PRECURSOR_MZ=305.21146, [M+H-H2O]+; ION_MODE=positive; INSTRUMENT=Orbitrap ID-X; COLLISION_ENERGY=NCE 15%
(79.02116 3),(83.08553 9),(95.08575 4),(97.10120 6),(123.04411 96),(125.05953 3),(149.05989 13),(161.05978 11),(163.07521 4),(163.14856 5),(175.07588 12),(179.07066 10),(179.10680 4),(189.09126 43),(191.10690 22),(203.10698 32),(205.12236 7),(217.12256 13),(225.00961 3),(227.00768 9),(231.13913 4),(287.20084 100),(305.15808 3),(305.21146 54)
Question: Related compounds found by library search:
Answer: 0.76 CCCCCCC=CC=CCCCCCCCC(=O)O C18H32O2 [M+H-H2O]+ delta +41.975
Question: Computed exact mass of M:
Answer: 322.2144
Question: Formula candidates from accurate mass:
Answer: C19H30O4 (+1.1 ppm), C14H31ClN4O2 (+3.7 ppm), C13H31N4O3P (+4.3 ppm); 8 CHNOPSFCl formulas within 5 ppm
Question: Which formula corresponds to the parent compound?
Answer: C19H30O4
Question: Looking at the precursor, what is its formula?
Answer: C19H29O3+
Question: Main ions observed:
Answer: 287.20084 C19H27O2+; 203.10698 C13H15O2+; 191.10690 C12H15O2+; 189.09126 C12H13O2+; 123.04411 C7H7O2+
Question: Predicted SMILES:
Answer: CC(O)CCCCCCCCCC(=O)Cc1cc(O)cc(O)c1
Question: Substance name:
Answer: 1-(3,5-dihydroxyphenyl)-12-hydroxytridecan-2-one
